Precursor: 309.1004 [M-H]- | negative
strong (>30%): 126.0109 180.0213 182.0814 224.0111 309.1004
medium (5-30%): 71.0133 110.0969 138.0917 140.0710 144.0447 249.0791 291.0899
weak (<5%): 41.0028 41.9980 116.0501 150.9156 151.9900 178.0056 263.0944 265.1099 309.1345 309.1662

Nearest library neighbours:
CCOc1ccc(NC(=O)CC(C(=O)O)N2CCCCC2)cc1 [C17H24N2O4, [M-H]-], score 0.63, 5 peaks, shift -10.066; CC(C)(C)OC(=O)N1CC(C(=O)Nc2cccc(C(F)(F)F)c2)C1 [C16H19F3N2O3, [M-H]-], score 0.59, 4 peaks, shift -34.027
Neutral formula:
C15H19ClN2O3
Anyone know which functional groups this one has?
carboxylic acid, amide, secondary amine, benzene ring, aryl chloride
Enter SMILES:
O=C(CC(NC1CCCC1)C(=O)O)Nc1cccc(Cl)c1
Which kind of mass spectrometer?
Orbitrap ID-X
CE:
merged NCE 20/30/60
